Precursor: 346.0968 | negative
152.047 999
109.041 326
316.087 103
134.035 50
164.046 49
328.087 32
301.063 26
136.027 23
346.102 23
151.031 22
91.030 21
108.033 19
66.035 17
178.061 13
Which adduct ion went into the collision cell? [M-H]-. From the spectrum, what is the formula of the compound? C17H18ClN3O3. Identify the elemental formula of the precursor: C17H17ClN3O3-. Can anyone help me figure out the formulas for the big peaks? 316.087 C16H15ClN3O2-, 164.046 C7H6N3O2-, 152.047 C6H6N3O2-, 134.035 C6H4N3O-, 109.041 C5H5N2O-. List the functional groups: amide; alcohol; benzene ring; pyrrolidine; aryl chloride. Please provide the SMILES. NC(=O)c1c[nH]c(C(=O)N2CC(CO)C(c3ccc(Cl)cc3)C2)c1. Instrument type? Bruker timsTOF Pro 2. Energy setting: 40 eV. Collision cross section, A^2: 185.1.
